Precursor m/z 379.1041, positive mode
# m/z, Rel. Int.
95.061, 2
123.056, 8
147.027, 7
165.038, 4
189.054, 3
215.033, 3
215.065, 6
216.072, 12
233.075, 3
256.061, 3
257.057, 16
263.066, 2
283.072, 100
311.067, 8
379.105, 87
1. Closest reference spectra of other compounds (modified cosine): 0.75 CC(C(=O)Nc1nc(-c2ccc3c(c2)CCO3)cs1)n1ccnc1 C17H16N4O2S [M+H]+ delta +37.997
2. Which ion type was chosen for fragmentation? [M+H]+
3. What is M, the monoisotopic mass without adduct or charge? 378.0962
4. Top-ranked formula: C17H16F2N4O2S
5. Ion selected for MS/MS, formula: C17H17F2N4O2S+
6. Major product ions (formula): 311.067 C14H13F2N2O2S+, 283.072 C13H13F2N2OS+, 257.057 C11H11F2N2OS+, 216.072 C12H12N2S+, 123.056 C6H7N2O+
7. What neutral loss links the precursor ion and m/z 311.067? C3H4N2
8. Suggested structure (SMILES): Cc1sc(NC(=O)C(C)n2ccnc2)nc1-c1ccc(OC(F)F)cc1
9. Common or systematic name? N-{4-[4-(difluoromethoxy)phenyl]-5-methyl-1,3-thiazol-2-yl}-2-(1H-imidazol-1-yl)propanamide
10. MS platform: Bruker timsTOF Pro 2
11. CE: 20/40/60 eV combined
12. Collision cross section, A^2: 196.5
